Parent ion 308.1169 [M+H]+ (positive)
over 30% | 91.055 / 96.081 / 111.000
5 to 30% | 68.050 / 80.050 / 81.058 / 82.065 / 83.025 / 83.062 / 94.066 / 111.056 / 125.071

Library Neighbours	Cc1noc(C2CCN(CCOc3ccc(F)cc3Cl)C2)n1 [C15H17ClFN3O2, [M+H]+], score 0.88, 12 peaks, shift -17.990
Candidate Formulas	C15H18ClN3O2 (+2.8 ppm), C13H14F5N3 (-3.8 ppm), C9H20ClF2N3O4 (-4.6 ppm); 41 CHNOPSFCl formulas within 10 ppm
Formula	C15H18ClN3O2
Smiles	Cc1noc(C2CCN(CCOc3ccccc3Cl)C2)n1
Instrument	Bruker timsTOF Pro 2
Collision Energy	60 eV
Ccs	168.3
